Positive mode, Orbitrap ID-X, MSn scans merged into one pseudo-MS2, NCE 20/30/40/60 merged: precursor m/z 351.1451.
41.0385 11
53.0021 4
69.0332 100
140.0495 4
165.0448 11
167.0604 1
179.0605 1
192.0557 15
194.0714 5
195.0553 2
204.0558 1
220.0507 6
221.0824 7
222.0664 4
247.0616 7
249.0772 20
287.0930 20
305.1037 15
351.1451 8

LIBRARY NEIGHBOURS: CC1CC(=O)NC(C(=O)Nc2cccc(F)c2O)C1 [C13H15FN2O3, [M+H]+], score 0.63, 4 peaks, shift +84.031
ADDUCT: [M+H]+
FORMULA: C19H18N4O3
FRAGMENTS: 305.1037 C17H13N4O2+; 287.0930 C17H11N4O+; 249.0772 C14H9N4O+; 192.0557 C12H6N3+; 69.0332 C4H5O+
SMILES: O(CC)C(=O)c1c[nH]c2ncnc(-c3cccc(NC(=O)C(=C)C)c3)c12
NAME: JAK3-IN-6
